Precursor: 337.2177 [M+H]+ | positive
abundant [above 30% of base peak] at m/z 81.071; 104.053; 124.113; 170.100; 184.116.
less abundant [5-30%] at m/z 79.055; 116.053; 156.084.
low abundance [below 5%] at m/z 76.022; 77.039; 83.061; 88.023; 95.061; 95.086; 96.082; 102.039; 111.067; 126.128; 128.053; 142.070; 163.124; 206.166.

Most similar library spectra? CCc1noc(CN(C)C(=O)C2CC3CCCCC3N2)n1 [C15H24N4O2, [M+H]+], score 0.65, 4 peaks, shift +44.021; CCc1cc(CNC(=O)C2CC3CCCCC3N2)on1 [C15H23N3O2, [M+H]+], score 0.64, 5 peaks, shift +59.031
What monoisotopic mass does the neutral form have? 336.2096
Candidate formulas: C13H29FN6OS (-1.0 ppm), C16H28N6S (+2.4 ppm), C14H30FN4O2P (+4.1 ppm), C12H28N6O5 (-5.0 ppm), C13H32N6S2 (-7.6 ppm); 23 CHNOPSFCl formulas within 10 ppm
What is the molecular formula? C16H28N6S
Determine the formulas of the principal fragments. 184.116 C10H18NS+; 170.100 C9H16NS+; 124.113 C8H14N+; 104.053 C4H10NS+; 81.071 C6H9+
Annotation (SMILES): CC(NCC1(N2CCSCC2)CCCC1)c1nnnn1C1CC1
Identified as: [1-(1-cyclopropyl-1H-1,2,3,4-tetrazol-5-yl)ethyl]({[1-(thiomorpholin-4-yl)cyclopentyl]methyl})amine
Which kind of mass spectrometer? Bruker timsTOF Pro 2
Which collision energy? 40 eV
Collision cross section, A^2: 177.9
